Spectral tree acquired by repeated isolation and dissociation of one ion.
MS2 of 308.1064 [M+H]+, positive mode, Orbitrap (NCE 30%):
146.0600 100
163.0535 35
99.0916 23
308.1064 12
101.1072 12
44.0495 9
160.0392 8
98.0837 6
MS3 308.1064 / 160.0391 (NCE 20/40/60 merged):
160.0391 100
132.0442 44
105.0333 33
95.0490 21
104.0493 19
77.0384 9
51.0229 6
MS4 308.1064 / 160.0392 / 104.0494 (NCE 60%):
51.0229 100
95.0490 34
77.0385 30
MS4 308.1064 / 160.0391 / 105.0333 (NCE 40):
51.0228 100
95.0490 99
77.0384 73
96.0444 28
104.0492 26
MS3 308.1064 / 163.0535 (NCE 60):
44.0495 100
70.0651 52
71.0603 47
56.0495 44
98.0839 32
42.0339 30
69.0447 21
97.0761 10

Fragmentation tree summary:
C14H18N3O3S+, minus C9H7NO gives C5H11N2O2S+
Deduce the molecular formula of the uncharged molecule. C14H17N3O3S
Compound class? Organoheterocyclic compounds > Isoquinolines and derivatives > Isoquinolones and derivatives
Identified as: Hydroxyfasudil
Give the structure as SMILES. O=c1[nH]ccc2c(S(=O)(=O)N3CCCNCC3)cccc12
